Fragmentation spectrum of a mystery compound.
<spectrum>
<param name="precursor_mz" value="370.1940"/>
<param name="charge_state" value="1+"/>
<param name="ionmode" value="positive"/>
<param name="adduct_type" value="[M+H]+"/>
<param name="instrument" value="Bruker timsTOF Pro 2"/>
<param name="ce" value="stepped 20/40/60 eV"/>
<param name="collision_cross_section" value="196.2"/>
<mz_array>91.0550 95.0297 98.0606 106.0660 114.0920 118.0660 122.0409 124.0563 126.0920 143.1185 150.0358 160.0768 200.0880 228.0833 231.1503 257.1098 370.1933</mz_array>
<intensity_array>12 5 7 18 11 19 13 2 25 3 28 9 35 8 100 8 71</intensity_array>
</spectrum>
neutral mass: 369.1853
precursor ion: C21H25FN3O2+
formula: C21H24FN3O2
rdbe: 11
groups: amide; secondary amine; benzene ring; pyrrolidine; aryl fluoride
smiles: O=C(Nc1ccc(F)cc1)C(NCCC(=O)N1CCCC1)c1ccccc1
